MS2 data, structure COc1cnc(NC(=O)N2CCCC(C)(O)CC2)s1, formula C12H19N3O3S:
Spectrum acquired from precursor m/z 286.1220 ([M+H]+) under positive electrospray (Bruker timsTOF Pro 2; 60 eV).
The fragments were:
# Mass	relative abundance
67.055	160
70.065	110
77.038	60
82.065	94
83.085	145
84.082	75
85.970	75
86.978	163
88.010	124
88.040	114
89.006	134
95.087	82
96.082	209
97.089	98
98.978	165
112.113	178
113.989	999
116.004	127
141.984	578
157.007	232
CCS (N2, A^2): 163.8
